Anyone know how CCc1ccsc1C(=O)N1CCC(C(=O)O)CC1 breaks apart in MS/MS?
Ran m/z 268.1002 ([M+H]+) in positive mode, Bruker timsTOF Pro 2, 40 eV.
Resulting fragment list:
MINOR: 67.0551 [C5H7+],78.0471 [C6H6+],106.0421. MODERATE: 77.0395 [C6H5+],97.0114 [C5H5S+],111.0270 [C6H7S+],121.0114 [C7H5S+]. MAJOR: 139.0219 [C7H7OS+].
